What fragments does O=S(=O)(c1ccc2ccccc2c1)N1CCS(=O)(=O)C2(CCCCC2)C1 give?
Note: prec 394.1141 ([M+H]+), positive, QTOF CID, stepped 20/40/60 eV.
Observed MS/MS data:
67.0550 = 4.3
93.0706 = 4.2
94.0651 = 6.0
95.0861 = 66.8
108.0817 = 5.3
110.0970 = 3.2
111.1048 = 4.6
122.0967 = 25.3
127.0546 = 100.0
136.1123 = 6.2
137.1202 = 19.9
138.1276 = 4.6
155.0612 = 7.8
191.0164 = 52.4
202.0904 = 8.9
203.0980 = 38.1
220.0433 = 53.5
282.0251 = 23.7
300.0367 = 23.7
394.1151 = 7.7
